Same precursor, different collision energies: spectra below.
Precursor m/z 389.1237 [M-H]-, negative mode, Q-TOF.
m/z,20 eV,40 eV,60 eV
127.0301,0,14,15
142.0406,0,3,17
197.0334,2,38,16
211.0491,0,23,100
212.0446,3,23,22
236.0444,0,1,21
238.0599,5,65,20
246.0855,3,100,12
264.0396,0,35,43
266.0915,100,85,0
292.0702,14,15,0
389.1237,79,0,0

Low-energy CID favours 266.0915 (C13H11F3N3-), whereas high-energy CID favours 211.0491 (C10H6F3N2-).
Fragments: 292.0702 C14H9F3N3O-, 266.0915 C13H11F3N3-, 264.0396 C12H5F3N3O-, 238.0599 C11H7F3N3-, 236.0444 C11H5F3N3-, 212.0446 C9H5F3N3-, 211.0491 C10H6F3N2-, 197.0334 C9H4F3N2-
Formula: C19H17F3N4O2
Smiles: O=C(NCc1ccco1)C1CCCN1c1nc(C(F)(F)F)nc2ccccc12
